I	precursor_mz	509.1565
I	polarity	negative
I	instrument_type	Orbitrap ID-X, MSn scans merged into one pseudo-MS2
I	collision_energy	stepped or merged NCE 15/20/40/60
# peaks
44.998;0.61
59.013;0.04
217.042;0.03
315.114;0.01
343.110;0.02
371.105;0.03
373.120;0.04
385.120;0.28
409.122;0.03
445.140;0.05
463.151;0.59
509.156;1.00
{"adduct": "[M+HCOO]-", "candidate_formulas": "C21H20F4N6O2 (-0.2 ppm), C26H25FN2O3S (+2.8 ppm), C24H29ClO7 (-4.1 ppm), C11H27ClF5N8O2P (-4.4 ppm); 150 CHNOPSFCl formulas within 5 ppm", "formula": "C24H29ClO7", "precursor_ion": "C25H30ClO9-", "fragments": "463.151 C24H28ClO7-, 445.140 C24H26ClO6-, 385.120 C22H22ClO4-, 373.120 C21H22ClO4-, 217.042 C13H10ClO-, 59.013 C2H3O2-", "neutral_losses": "CH2O2 (formic acid from the adduct) to 463.151", "class": "Benzene and substituted derivatives", "name": "Bexagliflozin", "smiles": "OCC1OC(c2ccc(Cl)c(Cc3ccc(OCCOC4CC4)cc3)c2)C(O)C(O)C1O"}
